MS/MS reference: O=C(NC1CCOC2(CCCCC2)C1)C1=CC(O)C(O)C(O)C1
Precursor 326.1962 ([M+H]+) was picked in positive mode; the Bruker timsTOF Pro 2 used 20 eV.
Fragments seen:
135.117,113 [C10H15+] 139.040,34 [C7H7O3+] 153.128,313 [C10H17O+] 156.066,63 [C7H10NO3+] 157.052,85 [C10H7NO+]
174.077,193 [C7H12NO4+] 230.104,415 [C10H16NO5+] 326.197,1000 [C17H28NO5+]
CCS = 182.0
